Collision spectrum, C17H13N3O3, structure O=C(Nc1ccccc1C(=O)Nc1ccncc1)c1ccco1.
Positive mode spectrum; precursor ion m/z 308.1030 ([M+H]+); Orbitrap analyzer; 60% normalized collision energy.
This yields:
90.0335[0.028]
95.0125[0.078]
95.0600[1.000]
146.0233[0.509]
214.0498[0.040]
